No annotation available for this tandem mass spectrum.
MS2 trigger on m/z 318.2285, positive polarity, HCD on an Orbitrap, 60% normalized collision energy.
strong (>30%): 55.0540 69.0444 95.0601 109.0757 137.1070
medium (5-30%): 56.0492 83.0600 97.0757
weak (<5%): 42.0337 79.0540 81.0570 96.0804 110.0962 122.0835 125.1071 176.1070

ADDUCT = [M+H]+
NEUTRAL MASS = 317.2216
PRECURSOR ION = C17H28N5O+
FRAGMENTS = 137.1070 C8H13N2+, 109.0757 C6H9N2+, 97.0757 C5H9N2+, 95.0601 C5H7N2+, 83.0600 C4H7N2+, 69.0444 C3H5N2+, 56.0492 C3H6N+, 55.0540 C4H7+
FORMULA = C17H27N5O
RDBE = 7
GROUPS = alcohol; secondary amine; imidazole; pyrazole
SMILES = CC(C)c1cnn(C)c1CNC1CC(Cn2ccnc2)CC1O
